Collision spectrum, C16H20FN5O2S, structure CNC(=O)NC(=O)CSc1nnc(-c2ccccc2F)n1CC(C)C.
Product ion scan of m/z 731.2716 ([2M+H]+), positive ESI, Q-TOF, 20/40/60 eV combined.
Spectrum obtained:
# Big peaks (>30%)
335.097 / 366.139
# Mid-size peaks (5-30%)
236.029 / 279.035
